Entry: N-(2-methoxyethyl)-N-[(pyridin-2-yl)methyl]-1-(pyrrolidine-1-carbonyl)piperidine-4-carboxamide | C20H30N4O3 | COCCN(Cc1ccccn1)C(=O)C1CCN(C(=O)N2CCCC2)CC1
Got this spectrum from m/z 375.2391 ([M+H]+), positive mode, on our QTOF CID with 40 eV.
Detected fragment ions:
(67.055;32) = C5H7+ / (92.050;157) = C6H6N+ / (98.061;558) = C5H8NO+
(110.061;136) = C6H8NO+ / (135.092;374) = C8H11N2+ / (138.055;58) = C7H8NO2+
(161.071;90) = C9H9N2O+ / (165.103;32) = C9H13N2O+ / (167.118;1000) = C9H15N2O+
(181.134;64) = C10H17N2O+ / (193.098;510) = C10H13N2O2+ / (209.129;87) = C11H17N2O2+
(260.176;35) = C15H22N3O+ / (272.140;283) = C15H18N3O2+ / (304.166;609) = C16H22N3O3+
CCS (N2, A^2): 185.3
